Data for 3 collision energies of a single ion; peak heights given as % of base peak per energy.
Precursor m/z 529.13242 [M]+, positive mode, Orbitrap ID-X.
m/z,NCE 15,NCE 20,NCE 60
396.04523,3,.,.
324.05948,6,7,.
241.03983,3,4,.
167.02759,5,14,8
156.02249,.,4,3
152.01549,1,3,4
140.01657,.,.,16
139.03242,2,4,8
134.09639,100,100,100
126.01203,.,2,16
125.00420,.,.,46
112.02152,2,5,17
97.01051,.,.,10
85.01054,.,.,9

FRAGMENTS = 167.02759 C7H7N2OS+; 140.01657 C6H6NOS+; 134.09639 C9H12N+; 126.01203 C4H4N3S+; 125.00420 C4H3N3S+; 112.02152 C5H6NS+
FORMULA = C23H25N6O5S2+
CLASS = Lactams
SMILES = C(=NOC)(C(=O)NC1C(=O)N2C(C(=O)O)=C(C[n+]3cccc4c3CCCC4)CSC12)c1csc(N)n1
NAME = Cefquinome
